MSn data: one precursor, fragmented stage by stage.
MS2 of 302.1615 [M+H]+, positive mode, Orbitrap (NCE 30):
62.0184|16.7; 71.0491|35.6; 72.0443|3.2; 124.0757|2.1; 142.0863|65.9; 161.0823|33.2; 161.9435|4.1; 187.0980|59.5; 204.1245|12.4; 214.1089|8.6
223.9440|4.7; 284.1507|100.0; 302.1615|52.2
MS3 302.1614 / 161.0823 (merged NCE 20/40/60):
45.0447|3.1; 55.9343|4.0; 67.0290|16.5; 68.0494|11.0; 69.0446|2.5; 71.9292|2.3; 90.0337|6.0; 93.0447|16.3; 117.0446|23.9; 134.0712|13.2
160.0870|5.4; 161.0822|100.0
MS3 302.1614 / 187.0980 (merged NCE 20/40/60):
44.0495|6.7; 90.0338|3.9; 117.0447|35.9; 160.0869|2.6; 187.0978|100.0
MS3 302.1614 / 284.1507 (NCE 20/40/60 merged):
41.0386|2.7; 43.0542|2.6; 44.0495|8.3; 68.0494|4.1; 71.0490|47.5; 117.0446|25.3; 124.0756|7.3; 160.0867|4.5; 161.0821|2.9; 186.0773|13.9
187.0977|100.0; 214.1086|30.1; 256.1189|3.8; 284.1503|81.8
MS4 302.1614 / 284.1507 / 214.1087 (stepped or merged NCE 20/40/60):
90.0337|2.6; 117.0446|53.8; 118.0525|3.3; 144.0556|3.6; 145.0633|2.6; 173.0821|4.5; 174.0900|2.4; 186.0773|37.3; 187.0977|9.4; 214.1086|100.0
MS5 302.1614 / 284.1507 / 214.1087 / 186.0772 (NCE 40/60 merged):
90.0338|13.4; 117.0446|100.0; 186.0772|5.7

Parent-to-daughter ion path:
C15H20N5O2+, minus C7H11NO2 gives C8H9N4+
C15H20N5O2+, minus C5H9NO2 gives C10H11N4+
C15H20N5O2+, minus H2O gives C15H18N5O+, minus C4H6O gives C11H12N5+, minus C2H4 gives C9H8N5+
Deduce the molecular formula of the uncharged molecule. C15H19N5O2. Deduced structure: O=C(NCCNc1cc(-n2cccc2)ncn1)C1CCCO1.
